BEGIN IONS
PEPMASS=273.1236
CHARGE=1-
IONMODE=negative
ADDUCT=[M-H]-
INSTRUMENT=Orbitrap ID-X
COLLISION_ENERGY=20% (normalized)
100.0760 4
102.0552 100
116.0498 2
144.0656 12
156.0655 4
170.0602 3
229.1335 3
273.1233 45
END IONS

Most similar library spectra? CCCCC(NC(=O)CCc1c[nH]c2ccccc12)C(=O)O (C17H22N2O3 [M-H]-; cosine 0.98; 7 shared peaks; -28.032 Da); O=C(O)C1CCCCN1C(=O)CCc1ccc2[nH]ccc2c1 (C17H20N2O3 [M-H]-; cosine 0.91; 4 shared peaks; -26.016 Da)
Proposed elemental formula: C15H18N2O3
State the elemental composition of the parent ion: C15H17N2O3-
Annotated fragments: 156.0655 C7H10NO3-, 144.0656 C6H10NO3-, 102.0552 C4H8NO2-
Canonical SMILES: CCC(NC(=O)CCc1c[nH]c2ccccc12)C(=O)O
